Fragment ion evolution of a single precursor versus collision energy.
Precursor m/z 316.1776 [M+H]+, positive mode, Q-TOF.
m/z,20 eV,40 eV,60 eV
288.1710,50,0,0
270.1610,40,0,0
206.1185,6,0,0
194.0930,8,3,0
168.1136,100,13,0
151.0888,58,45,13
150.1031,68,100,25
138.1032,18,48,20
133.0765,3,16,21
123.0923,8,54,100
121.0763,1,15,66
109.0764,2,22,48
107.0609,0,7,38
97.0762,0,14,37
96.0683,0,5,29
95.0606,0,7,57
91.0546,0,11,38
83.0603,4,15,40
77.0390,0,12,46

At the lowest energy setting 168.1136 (C8H14N3O+) is the base peak; at the highest, 123.0923 (C7H11N2+) is.
Which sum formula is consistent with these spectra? C16H21N5O2. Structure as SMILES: C#CCCC1(CCC(=O)NC2CCOC2c2nccn2C)N=N1.
